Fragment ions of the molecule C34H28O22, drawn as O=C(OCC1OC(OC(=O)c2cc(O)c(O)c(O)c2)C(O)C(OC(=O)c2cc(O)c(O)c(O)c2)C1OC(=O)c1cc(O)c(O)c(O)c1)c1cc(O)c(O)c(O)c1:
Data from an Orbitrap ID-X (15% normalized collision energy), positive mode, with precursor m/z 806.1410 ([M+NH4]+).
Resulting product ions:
m=619.0934;h=18 m=449.0715;h=15 m=279.0504;h=47 m=261.0396;h=19
m=153.0181;h=100
